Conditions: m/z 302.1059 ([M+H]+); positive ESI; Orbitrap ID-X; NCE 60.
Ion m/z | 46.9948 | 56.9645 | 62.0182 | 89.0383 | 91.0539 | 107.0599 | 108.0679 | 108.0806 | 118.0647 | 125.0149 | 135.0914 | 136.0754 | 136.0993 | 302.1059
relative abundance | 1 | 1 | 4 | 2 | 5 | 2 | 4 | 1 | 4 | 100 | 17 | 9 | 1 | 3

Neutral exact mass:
301.0982
Formulas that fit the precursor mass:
C16H16ClN3O (+1.4 ppm), C11H21F2NO2S2 (+1.5 ppm), C10H17F2NO7 (+4.4 ppm); 17 CHNOPSFCl formulas within 5 ppm
Candidate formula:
C16H16ClN3O
What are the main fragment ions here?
136.0754 C8H10NO+; 135.0914 C8H11N2+; 125.0149 C7H6Cl+
Are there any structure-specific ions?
125.0149 = chlorobenzyl, 91.0539 = benzyl/tropylium
Q: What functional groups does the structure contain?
amide, benzene ring, aryl chloride
Putative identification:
N-[(2-Chlorophenyl)methyl]-5,6,7,8-tetrahydrocinnoline-3-carboxamide
Translate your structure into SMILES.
O=C(NCc1ccccc1Cl)c1cc2c(nn1)CCCC2
